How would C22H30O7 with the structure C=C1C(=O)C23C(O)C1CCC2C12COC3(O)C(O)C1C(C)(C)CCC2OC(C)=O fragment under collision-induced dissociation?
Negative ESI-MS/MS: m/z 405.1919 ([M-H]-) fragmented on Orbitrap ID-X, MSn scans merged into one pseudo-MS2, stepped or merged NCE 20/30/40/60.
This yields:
283.170 999
59.013 997
309.150 782
327.160 741
299.165 511
387.182 429
343.192 410
271.134 223
243.139 208
345.170 197
227.144 165
405.192 145
163.076 97
297.149 87
281.154 76
